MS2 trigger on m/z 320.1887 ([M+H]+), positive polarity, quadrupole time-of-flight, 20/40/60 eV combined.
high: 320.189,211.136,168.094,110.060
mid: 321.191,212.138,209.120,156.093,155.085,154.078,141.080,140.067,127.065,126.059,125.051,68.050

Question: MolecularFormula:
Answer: C16H22FN5O
Question: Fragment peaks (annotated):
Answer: 211.136 C10H16FN4+; 168.094 C8H11FN3+; 110.060 C6H8NO+
Question: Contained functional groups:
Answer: tertiary amine, piperazine, pyrimidine, aryl fluoride
Question: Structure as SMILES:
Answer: CCc1ncnc(N2CCN(Cc3c(C)noc3C)CC2)c1F
